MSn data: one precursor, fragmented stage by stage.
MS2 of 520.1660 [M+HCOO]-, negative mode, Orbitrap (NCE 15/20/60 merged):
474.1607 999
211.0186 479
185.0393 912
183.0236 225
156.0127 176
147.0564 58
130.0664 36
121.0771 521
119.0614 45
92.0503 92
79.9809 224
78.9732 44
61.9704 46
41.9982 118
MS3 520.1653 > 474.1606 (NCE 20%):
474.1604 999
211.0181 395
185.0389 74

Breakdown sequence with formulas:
C26H26N5O5S- -(CH2O2)-> C25H24N5O3S-
{"formula": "C25H25N5O3S", "smiles": "NS(=O)(=O)c1cccc(CNC(=O)NCc2cn(Cc3ccccc3)nc2-c2ccccc2)c1"}
